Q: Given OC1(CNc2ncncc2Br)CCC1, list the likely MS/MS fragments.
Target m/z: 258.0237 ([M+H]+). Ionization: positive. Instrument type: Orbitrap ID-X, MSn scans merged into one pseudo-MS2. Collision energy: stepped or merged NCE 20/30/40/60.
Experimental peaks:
**Strong** 160.0868 173.9661 240.0131 258.0236
**Medium** 67.0541 68.0368 95.0477 107.0603 133.0759 146.9550 171.9630 213.0023
